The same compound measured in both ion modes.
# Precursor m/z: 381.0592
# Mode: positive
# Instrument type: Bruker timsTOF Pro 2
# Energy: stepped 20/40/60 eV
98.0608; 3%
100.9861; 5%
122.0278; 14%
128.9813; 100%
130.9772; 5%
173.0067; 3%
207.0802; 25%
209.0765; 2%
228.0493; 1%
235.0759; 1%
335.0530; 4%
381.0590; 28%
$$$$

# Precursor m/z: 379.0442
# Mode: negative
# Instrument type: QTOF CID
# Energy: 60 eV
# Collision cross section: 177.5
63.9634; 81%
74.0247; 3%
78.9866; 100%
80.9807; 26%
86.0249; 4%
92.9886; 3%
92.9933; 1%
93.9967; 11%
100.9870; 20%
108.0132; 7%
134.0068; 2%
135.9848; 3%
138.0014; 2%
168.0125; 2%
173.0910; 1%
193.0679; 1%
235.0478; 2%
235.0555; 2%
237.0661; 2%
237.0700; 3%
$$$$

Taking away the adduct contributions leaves 380.0519 from 381.0592 as [M+H]+; 380.0515 from 379.0442 as [M-H]-.
Question: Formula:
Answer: C13H17FN2O6S2
Question: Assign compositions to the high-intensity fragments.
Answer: from the [M-H]- precursor, 100.9870 C4H2FS-; 93.9967 CH4NO2S-; 80.9807 C4HS-; 78.9866 CH3O2S-; 63.9634 O2S-
Question: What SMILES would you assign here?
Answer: CS(=O)(=O)N(CC(=O)O)CC1CN(C(=O)c2ccc(F)s2)CCO1
